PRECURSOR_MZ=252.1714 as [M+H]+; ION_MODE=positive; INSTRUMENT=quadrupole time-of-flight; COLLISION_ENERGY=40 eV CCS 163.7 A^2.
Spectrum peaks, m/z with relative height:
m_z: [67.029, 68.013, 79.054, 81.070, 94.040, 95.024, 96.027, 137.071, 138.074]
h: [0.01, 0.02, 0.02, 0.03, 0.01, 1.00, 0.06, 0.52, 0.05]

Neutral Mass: 251.1634
Precursor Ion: C13H22N3O2+
Fragments: 137.071 C7H9N2O+; 95.024 C4H3N2O+
Formula: C13H21N3O2
Rdbe: 5
Groups: amide; alcohol; imidazole
Smiles: OC1CCCC1CNC(=O)c1cn(C(C)C)cn1
